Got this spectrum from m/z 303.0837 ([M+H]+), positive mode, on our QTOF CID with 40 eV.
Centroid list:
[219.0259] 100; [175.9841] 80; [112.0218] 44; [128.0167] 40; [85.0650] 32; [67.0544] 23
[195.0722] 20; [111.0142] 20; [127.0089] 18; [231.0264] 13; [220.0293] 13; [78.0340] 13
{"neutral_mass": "302.0759", "precursor_ion": "C12H19N2O3S2+", "fragments": "219.0259 C7H11N2O2S2+; 175.9841 C5H6NO2S2+; 112.0218 C5H6NS+; 85.0650 C5H9O+; 67.0544 C5H7+", "formula": "C12H18N2O3S2", "rdbe": "5", "groups": "sulfonamide, thioether, pyridine", "smiles": "CN(C)S(=O)(=O)c1ccc(SCC2CCCO2)nc1"}
